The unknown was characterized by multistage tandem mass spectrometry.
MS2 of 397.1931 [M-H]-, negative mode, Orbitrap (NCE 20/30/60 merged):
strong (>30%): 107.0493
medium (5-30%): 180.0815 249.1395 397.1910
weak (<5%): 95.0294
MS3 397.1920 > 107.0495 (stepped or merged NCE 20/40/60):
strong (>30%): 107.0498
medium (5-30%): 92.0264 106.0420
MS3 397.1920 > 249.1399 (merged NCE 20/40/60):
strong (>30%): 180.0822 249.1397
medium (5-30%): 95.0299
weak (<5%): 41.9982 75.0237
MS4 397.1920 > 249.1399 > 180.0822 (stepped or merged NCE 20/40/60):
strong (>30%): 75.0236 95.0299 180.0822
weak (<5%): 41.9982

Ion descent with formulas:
C23H26FN2O3- -(C16H19FN2O2)-> C7H7O-
Provide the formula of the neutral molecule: C23H27FN2O3. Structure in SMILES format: C1CN(C(=O)COc2cccc(C)c2)CC(C)(C(=O)NCc2cccc(F)c2)C1. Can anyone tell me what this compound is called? N-[(3-FLUOROPHENYL)METHYL]-3-METHYL-1-[2-(3-METHYLPHENOXY)ACETYL]PIPERIDINE-3-CARBOXAMIDE.
